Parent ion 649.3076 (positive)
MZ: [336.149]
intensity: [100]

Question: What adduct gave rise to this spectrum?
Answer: [2M+Na]+
Question: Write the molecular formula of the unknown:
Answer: C18H20FN3O
Question: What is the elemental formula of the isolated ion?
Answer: C36H40F2N6NaO2+
Question: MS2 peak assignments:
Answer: 336.149 C18H20FN3NaO+
Question: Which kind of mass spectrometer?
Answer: Bruker timsTOF Pro 2
Question: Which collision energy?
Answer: 20 eV
Question: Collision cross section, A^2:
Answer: 250.1
